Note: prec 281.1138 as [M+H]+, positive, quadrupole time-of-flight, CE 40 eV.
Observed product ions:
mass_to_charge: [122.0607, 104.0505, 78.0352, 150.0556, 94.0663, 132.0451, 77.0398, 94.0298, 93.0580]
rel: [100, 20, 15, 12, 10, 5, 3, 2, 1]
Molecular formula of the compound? C13H16N2O5
Compound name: 4-(3-ethoxypyridine-2-carbonyl)morpholine-2-carboxylic acid
What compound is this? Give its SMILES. n1cccc(OCC)c1C(=O)N1CCOC(C(=O)O)C1
